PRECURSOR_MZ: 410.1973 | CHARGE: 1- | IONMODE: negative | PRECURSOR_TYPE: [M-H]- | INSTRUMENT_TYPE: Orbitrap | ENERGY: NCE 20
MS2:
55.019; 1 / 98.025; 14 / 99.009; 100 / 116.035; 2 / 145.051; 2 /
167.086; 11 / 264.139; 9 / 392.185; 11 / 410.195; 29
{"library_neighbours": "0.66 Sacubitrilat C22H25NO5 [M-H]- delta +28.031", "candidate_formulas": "C24H29NO5 (0.0 ppm), C16H33N3O7S (+1.6 ppm), C25H30FNOS (+3.3 ppm); 36 CHNOPSFCl formulas within 5 ppm", "formula": "C24H29NO5", "name": "Sacubitril", "smiles": "CCOC(=O)C(C)CC(Cc1ccc(-c2ccccc2)cc1)NC(=O)CCC(=O)O"}
